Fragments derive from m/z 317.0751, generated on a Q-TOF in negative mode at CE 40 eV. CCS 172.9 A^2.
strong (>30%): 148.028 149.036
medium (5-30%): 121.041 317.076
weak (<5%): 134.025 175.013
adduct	[M-H]-
formula	C16H12F2N2O3
fragments	149.036 C7H5N2O2-; 148.028 C7H4N2O2-; 121.041 C6H5N2O-
smiles	O=C(CCc1ccc(F)c(F)c1)Nc1ccc2oc(=O)[nH]c2c1
